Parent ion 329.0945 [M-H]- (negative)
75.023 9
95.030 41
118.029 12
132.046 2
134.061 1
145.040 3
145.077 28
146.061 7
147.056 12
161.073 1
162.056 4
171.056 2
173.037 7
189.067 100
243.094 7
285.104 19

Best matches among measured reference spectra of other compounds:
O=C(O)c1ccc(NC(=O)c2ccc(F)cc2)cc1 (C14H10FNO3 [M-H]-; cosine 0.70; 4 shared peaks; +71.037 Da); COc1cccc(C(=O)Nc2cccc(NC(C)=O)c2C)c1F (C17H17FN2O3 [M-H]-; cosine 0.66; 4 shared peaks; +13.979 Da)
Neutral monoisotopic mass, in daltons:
330.1016
Formulas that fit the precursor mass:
C17H15FN2O4 (+0.6 ppm), C14H16F2N2O5 (-2.9 ppm), C11H20ClFN2O6 (+7.2 ppm); 77 CHNOPSFCl formulas within 10 ppm
Which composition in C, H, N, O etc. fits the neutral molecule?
C17H15FN2O4
Main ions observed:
189.067 C10H9N2O2-; 145.077 C9H9N2-; 95.030 C6H4F-
Predicted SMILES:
O=C(O)CC(=O)NCc1cccc(NC(=O)c2cccc(F)c2)c1
Instrument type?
Bruker timsTOF Pro 2
Collision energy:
40 eV
Collision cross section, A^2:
259.1
